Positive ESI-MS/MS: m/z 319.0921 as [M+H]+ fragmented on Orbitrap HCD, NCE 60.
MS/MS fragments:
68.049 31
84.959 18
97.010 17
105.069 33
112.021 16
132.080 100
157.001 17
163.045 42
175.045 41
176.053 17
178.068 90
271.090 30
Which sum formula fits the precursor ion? C16H19N2OS2+. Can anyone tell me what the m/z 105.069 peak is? C8H9+. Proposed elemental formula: C16H18N2OS2. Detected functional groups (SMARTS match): thioether, benzene ring, pyrimidine. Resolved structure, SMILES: CSc1nc2c(c(=O)n1-c1cc(C)cc(C)c1)SC(C)C2.
